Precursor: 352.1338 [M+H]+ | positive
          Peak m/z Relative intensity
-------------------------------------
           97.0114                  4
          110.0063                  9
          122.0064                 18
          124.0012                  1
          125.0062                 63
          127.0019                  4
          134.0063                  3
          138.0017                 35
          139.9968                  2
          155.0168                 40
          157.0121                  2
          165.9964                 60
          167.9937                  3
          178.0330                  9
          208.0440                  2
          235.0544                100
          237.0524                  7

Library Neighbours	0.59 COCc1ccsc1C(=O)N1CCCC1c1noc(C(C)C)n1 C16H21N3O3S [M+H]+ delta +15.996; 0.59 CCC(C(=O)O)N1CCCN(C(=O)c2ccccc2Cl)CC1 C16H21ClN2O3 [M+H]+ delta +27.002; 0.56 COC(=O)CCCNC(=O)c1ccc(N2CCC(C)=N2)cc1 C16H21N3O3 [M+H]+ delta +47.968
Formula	C16H21N3O4S
Rdbe	8
Smiles	COCc1ccsc1C(=O)N1CCOCC1c1nnc(C(C)C)o1
Instrument	Bruker timsTOF Pro 2
Collision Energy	40 eV
Ccs	178.2
